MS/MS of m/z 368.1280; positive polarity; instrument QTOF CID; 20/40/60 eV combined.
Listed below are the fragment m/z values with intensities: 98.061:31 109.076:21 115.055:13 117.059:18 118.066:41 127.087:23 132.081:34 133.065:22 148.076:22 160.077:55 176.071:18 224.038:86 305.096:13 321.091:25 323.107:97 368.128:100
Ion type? [M+H]+
Calculate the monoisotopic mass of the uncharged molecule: 367.1202
Which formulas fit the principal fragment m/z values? 323.107 C15H19N2O4S+, 321.091 C15H17N2O4S+, 224.038 C10H10NO3S+, 160.077 C10H10NO+, 132.081 C9H10N+, 127.087 C6H11N2O+, 118.066 C8H8N+, 98.061 C5H8NO+
Give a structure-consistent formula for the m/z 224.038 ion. C10H10NO3S+
Loss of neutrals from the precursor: CH3NO (formamide (or NH3 + CO)) to 323.107
What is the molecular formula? C16H21N3O5S
Notes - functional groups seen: amide, lactam, alcohol, sulfonamide, benzene ring, piperidine
Any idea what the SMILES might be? NC(=O)C1(O)CCN(S(=O)(=O)c2ccc3c(c2)CCCC(=O)N3)CC1
